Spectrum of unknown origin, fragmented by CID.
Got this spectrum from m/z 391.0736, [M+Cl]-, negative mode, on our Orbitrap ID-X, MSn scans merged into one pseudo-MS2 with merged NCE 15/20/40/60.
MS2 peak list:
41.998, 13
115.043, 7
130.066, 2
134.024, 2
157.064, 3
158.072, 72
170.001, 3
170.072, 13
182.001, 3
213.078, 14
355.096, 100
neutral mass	356.1040
precursor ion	C18H17Cl2N4O2-
fragments	355.096 C18H16ClN4O2-, 213.078 C11H9N4O-, 158.072 C9H8N3-
neutral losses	ClH (hydrogen chloride) to 355.096
diagnostic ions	41.998 = cyanate
formula	C18H17ClN4O2
rdbe	12
groups	amide; methoxy; benzene ring; aryl chloride
smiles	COc1cc(Cl)cc(C(=O)NCCc2nc(-c3ccccc3)n[nH]2)c1
